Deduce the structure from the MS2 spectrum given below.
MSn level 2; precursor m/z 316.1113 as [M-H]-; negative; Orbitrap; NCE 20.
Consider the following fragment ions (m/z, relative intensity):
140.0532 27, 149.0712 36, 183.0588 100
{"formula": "C16H19N3O2S", "smiles": "CCc1c(C)sc(NC(=O)Nc2ccc(C)cc2)c1C(N)=O"}
